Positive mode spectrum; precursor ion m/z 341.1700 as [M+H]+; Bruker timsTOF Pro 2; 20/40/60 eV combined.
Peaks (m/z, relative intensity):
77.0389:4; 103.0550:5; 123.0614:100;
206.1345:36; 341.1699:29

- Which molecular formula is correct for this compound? C17H25FN2O2S
- Molecular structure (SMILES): Cc1cc(CN2CCC(N3CCS(=O)(=O)CC3)CC2)ccc1F
- Title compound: 4-{1-[(4-fluoro-3-methylphenyl)methyl]piperidin-4-yl}-1lambda6-thiomorpholine-1,1-dione
